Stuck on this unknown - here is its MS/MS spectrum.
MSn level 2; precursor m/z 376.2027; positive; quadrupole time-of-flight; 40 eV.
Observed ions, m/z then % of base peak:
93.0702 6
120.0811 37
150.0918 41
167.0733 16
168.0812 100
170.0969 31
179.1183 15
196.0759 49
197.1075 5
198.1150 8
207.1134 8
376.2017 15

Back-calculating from [M+H]+, 376.2027 - 1.0073 yields a neutral mass of 375.1954 Da.
Mass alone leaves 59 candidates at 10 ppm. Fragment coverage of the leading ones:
C20H26FN3O3 -1.1 ppm, 100%
C23H25N3O2 +2.0 ppm, 100%
C18H26ClN7 +4.3 ppm, 100%
C20H29N3O2S -7.0 ppm, 100%
On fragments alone C23H25N3O2 and C18H26ClN7 are a draw. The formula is C23H25N3O2 (+2.0 ppm, RDBE 13).
What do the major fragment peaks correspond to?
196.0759 C13H10NO+, loss of C10H16N2O
170.0969 C12H12N+, loss of C11H14N2O2
168.0812 C12H10N+, loss of C11H16N2O2
150.0918 C9H12NO+, loss of C14H14N2O
120.0811 C8H10N+, loss of C15H16N2O2
Structural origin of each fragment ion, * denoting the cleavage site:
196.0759 *C(=O)c1cc(C2CC2)nc2ccccc12
170.0969 *c1cc(C2CC2)nc2ccccc12
168.0812 *c1cc(C2CC2)nc2ccccc12
150.0918 *Cc1ncc(C)c(OC)c1C
Pretty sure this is 2-cyclopropyl-N-[(4-methoxy-3,5-dimethylpyridin-2-yl)methyl]-N-methylquinoline-4-carboxamide, C23H25N3O2, SMILES C1CC1c1cc(C(=O)N(C)Cc2ncc(C)c(OC)c2C)c2ccccc2n1.
